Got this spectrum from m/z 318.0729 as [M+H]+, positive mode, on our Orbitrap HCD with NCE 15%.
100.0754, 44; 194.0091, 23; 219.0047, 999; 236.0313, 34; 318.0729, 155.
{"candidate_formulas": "C15H15N3OS2 (-0.1 ppm), C13H17FNO3PS (+1.7 ppm), C9H12ClF4N5O (-3.2 ppm); 31 CHNOPSFCl formulas within 5 ppm", "formula": "C15H15N3OS2", "smiles": "O=C(NC(=S)Nc1nc(-c2ccccc2)cs1)C1CCC1"}
